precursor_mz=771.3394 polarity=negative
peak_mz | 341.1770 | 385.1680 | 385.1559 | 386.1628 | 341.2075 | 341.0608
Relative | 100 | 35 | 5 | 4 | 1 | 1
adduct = [2M-H]-
formula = C23H22N4O2
precursor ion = C46H43N8O4-
fragments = 385.1680 C23H21N4O2-; 341.1770 C22H21N4-
smiles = C1(=Cc2cc(C#N)n(C)c2C)CN(CC)Cc2c1nc1ccccc1c2C(=O)O
instrument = Bruker timsTOF Pro 2
collision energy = 40 eV
ccs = 276.5
